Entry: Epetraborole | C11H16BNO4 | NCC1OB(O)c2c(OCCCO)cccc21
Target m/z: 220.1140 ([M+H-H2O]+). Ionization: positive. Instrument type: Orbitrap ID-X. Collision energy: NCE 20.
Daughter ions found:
|m/z|Abundance|assignment|
|-----|-----|-----|
|202.1035|100|C11H13BNO2+|
|220.1143|8|C11H15BNO3+|
|174.0721|8|C9H9BNO2+|
|180.0826|7|C8H11BNO3+|
|203.0875|5|C11H12BO3+|
|192.0827|4|C9H11BNO3+|
|162.0720|3|C8H9BNO2+|
